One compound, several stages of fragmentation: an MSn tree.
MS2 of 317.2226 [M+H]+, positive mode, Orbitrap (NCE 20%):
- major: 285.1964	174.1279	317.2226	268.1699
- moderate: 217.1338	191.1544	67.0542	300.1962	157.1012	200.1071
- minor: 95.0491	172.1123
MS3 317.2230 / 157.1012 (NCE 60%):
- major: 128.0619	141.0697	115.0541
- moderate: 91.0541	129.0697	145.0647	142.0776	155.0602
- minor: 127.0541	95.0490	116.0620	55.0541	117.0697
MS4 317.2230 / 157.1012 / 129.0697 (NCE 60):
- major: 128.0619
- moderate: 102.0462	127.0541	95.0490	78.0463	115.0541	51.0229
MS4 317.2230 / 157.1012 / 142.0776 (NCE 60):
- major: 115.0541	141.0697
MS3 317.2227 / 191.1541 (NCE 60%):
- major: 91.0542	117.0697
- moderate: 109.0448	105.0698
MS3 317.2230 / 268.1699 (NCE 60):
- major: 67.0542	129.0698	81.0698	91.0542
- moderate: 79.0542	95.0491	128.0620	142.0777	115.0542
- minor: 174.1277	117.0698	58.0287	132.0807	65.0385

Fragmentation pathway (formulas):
C19H29N2O2+, minus C7H16N2O2 gives C12H13+, minus C2H4 gives C10H9+
C19H29N2O2+, minus C7H16N2O2 gives C12H13+, minus CH3 gives C11H10+
C19H29N2O2+, minus C7H10O2 gives C12H19N2+
C19H29N2O2+, minus CH7NO gives C18H22NO+
Question: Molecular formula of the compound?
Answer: C19H28N2O2
Question: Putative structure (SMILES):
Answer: COC1CCCC1C(=O)N1CCC(CN)(c2ccccc2)CC1
